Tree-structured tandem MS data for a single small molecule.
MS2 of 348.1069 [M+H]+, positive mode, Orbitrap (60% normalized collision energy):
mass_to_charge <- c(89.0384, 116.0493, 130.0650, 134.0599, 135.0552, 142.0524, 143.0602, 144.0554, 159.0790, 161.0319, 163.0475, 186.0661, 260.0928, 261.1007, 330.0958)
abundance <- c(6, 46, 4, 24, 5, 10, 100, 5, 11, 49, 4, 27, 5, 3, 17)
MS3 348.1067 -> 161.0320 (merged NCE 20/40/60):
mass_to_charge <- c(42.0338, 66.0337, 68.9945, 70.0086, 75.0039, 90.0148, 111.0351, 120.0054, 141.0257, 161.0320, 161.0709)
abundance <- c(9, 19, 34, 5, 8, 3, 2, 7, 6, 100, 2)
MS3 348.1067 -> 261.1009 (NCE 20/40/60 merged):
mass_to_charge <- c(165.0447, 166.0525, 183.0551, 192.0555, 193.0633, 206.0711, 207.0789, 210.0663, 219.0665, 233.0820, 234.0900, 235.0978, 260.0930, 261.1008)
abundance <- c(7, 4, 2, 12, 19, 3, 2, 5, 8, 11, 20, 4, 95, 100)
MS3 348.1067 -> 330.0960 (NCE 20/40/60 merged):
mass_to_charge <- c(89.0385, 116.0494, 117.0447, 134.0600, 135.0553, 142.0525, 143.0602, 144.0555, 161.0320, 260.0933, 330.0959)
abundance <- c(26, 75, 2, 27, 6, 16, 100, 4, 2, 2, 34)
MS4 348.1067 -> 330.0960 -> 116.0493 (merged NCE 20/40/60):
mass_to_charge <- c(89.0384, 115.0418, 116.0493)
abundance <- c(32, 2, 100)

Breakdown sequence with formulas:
C16H13F3N5O+ -(C10H9N3O)-> C6H4F3N2+
C16H13F3N5O+ -(CH2F3O)-> C15H11N5+
C16H13F3N5O+ -(H2O)-> C16H11F3N5+
Best-fit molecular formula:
C16H12F3N5O
Best-matching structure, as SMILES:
Cc1nc(C(=O)Nc2cccc(-c3ccn[nH]3)c2)cc(C(F)(F)F)n1
